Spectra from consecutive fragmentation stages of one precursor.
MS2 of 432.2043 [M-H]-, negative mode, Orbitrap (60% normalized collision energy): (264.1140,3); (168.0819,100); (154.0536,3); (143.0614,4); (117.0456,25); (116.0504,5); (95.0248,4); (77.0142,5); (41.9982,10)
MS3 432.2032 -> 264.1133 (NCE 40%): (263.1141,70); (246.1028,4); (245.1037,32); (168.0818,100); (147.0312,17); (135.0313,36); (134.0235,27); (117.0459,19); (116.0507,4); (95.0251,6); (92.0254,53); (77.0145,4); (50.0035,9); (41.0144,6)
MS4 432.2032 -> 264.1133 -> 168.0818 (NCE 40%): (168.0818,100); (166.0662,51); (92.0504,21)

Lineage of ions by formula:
C24H26N5O3- -(C8H12N2O2)-> C16H14N3O- -(C4H4N2O)-> C12H10N-
{"formula": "C24H27N5O3", "smiles": "O=C(CCCCCCNC(=O)c1cnc(N(c2ccccc2)c2ccccc2)nc1)NO"}
